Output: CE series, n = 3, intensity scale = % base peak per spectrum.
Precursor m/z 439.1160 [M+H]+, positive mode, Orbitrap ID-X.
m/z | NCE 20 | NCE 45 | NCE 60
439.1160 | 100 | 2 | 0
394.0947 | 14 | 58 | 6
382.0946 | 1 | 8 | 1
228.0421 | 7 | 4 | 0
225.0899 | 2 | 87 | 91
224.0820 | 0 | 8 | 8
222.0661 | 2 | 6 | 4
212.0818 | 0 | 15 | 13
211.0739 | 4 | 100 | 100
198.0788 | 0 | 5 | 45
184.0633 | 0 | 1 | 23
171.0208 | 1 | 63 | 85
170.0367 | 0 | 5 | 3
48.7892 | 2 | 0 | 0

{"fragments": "394.0947 C21H17ClN3O3+, 212.0818 C12H10N3O+, 171.0208 C8H8ClO2+", "formula": "C22H19ClN4O4", "smiles": "COc1cc(CNc2cccc(-c3nc4ncccc4o3)c2)cc(Cl)c1OCC(N)=O"}
